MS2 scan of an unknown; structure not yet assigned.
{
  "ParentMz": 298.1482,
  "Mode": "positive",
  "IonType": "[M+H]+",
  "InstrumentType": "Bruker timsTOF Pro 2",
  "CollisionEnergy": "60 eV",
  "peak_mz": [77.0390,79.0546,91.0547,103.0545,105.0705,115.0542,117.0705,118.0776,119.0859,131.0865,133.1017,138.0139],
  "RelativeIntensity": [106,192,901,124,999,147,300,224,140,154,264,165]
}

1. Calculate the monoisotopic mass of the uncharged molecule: 297.1399
2. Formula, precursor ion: C15H24NO3S+
3. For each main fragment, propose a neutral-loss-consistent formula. 138.0139 C7H6OS+; 133.1017 C10H13+; 118.0776 C9H10+; 117.0705 C9H9+; 79.0546 C6H7+
4. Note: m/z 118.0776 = C9H10+
5. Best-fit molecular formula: C15H23NO3S
6. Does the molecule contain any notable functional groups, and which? amide, benzene ring
7. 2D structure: CCC(=O)NCCS(=O)(=O)c1ccc(C(C)(C)C)cc1
